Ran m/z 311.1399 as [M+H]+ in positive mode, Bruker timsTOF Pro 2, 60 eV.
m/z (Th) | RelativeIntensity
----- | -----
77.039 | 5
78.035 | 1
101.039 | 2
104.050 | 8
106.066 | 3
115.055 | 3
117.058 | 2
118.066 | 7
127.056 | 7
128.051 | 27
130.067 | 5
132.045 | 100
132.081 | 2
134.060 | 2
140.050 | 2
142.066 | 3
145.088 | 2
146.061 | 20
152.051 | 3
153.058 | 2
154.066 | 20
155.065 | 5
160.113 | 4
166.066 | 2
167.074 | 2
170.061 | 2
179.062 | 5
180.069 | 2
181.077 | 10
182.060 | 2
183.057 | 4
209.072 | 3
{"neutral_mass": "310.1317", "formula": "C18H18N2O3", "fragments": "181.077 C12H9N2+, 154.066 C11H8N+, 146.061 C9H8NO+, 132.045 C8H6NO+, 128.051 C9H6N+, 127.056 C10H7+, 118.066 C8H8N+, 104.050 C7H6N+", "smiles": "O=C(O)c1cc(C(=O)N2CCCCCc3ccccc32)ccn1"}
